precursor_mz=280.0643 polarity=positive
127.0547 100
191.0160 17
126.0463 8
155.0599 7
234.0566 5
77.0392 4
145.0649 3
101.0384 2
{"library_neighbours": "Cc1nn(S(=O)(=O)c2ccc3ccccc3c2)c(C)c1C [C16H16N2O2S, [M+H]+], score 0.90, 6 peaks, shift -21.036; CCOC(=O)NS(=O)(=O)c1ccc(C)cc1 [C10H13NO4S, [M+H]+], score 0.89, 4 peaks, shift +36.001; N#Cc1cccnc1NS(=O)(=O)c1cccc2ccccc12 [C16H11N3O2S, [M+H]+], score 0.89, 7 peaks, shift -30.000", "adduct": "[M+H]+", "candidate_formulas": "C13H11ClFN3O (-1.6 ppm), C13H13NO4S (+1.8 ppm), C14H6FN5O (+5.0 ppm), C9H13NO9 (-7.2 ppm); 34 CHNOPSFCl formulas within 10 ppm", "formula": "C13H13NO4S", "diagnostic_ions": "77.0392 = phenyl", "name": "(2R)-2-(naphthalene-2-sulfonamido)propanoic acid", "smiles": "CC(NS(=O)(=O)c1ccc2ccccc2c1)C(=O)O", "instrument": "Bruker timsTOF Pro 2", "collision_energy": "20/40/60 eV combined", "ccs": "226.4"}
